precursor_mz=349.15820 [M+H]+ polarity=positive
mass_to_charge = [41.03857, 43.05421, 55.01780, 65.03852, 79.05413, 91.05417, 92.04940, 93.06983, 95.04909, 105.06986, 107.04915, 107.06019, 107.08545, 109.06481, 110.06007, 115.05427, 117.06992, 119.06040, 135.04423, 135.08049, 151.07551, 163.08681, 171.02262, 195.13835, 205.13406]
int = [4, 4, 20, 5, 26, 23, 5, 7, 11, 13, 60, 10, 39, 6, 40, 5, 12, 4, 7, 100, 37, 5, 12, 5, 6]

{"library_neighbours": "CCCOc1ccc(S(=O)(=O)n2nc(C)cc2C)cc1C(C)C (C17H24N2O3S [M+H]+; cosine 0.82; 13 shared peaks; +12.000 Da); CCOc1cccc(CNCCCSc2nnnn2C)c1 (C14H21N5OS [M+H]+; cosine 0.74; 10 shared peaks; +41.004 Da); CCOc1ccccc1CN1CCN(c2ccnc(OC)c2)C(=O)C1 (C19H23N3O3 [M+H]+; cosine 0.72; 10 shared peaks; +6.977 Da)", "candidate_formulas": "C18H24N2O3S (+0.5 ppm), C14H27ClF2O5 (-1.7 ppm), C14H28F3O2PS (+2.7 ppm); 37 CHNOPSFCl formulas within 5 ppm", "formula": "C18H24N2O3S", "diagnostic_ions": "91.05417 = benzyl/tropylium", "smiles": "CCCOc1ccc(S(=O)(=O)NCc2ccccn2)cc1C(C)C", "instrument": "Orbitrap ID-X", "collision_energy": "NCE 60"}
